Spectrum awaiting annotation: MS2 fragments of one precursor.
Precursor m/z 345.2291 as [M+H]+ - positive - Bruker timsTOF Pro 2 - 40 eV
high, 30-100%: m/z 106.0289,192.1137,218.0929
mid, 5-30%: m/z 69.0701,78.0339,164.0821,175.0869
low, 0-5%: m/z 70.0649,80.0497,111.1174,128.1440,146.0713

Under [M+H]+, neutral M equals 345.2291 - 1.0073 = 344.2218 Da.
Mass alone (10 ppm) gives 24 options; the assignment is C19H28N4O2, error +1.7 ppm, RDBE 8.
Proposed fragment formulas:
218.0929 C11H12N3O2+, loss of C8H17N
192.1137 C10H14N3O+, loss of C9H15NO
175.0869 C10H11N2O+, loss of C9H18N2O
106.0289 C6H4NO+, loss of C13H25N3O
78.0339 C5H4N+, loss of C14H25N3O2
Putative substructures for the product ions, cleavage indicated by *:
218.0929 *C(=O)NC1CCN(C(=O)c2ccncc2)C1
192.1137 *NC1CCN(C(=O)c2ccncc2)C1
175.0869 *C1CCN(C(=O)c2ccncc2)C1
106.0289 *C(=O)c1ccncc1
The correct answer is 1-(2-cyclohexylethyl)-3-[1-(pyridine-4-carbonyl)pyrrolidin-3-yl]urea, C19H28N4O2, SMILES O=C(NCCC1CCCCC1)NC1CCN(C(=O)c2ccncc2)C1.
